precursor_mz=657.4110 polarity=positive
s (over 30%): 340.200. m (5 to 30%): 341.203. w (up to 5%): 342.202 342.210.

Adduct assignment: [2M+Na]+
Based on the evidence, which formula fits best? C18H27N3O2
Fragment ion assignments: 340.200 C18H27N3NaO2+
Instrument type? Bruker timsTOF Pro 2
Which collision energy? 20 eV
Collision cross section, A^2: 261.9
